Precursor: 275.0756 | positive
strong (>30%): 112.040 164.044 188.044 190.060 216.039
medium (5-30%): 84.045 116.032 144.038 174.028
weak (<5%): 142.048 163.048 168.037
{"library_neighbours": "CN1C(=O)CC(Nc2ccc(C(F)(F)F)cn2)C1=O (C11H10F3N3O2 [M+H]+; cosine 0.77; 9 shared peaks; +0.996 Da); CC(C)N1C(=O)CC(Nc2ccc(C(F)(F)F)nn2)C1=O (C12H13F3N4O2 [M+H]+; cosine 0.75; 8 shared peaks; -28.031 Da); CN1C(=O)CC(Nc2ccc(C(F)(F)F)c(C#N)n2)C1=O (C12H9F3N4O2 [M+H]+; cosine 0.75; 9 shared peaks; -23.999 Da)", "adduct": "[M+H]+", "formula": "C10H9F3N4O2", "groups": "imide; trifluoromethyl", "smiles": "CN1C(=O)CC(Nc2ccc(C(F)(F)F)nn2)C1=O", "instrument": "Bruker timsTOF Pro 2", "collision_energy": "40 eV", "ccs": "155.9"}
